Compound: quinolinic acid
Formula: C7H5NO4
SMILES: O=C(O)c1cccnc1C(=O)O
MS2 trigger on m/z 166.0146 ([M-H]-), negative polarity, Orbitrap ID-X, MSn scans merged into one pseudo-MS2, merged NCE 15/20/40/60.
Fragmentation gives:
large (> 30 %): [78.0347 / 122.0245]
medium (5–30 %): [166.0144]
small (≤ 5 %): [94.0297]
